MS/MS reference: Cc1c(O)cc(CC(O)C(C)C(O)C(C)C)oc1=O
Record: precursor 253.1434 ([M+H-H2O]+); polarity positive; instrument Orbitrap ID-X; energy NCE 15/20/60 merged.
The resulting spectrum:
41.0385:9[C3H5+] 43.0177:31[C2H3O+] 43.0541:9[C3H7+] 55.0540:10[C4H7+] 67.0539:26[C5H7+] 69.0331:33[C4H5O+] 83.0124:13[C4H3O2+] 85.1009:26[C6H13+] 95.0487:6[C6H7O+] 95.0852:33[C7H11+] 113.0958:100[C7H13O+] 125.0230:16[C6H5O3+] 141.0545:50[C7H9O3+] 153.0543:8[C8H9O3+] 179.0704:8[C10H11O3+] 179.1068:8 197.1172:6[C11H17O3+] 235.1331:50[C14H19O3+] 253.1434:53[C14H21O4+]
